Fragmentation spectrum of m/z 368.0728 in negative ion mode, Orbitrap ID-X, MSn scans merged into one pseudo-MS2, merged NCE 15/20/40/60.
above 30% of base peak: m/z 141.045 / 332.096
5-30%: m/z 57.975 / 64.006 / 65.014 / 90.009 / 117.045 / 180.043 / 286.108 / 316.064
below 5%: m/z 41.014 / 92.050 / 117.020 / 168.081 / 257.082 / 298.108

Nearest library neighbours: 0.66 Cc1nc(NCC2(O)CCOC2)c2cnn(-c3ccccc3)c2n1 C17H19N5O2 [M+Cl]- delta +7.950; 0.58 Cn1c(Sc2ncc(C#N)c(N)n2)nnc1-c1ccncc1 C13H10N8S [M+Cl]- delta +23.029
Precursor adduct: [M+Cl]-
So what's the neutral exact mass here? 333.1048
State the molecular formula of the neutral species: C18H15N5S
Structural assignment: CSc1nc(Nc2ccccc2)c2cnn(-c3ccccc3)c2n1
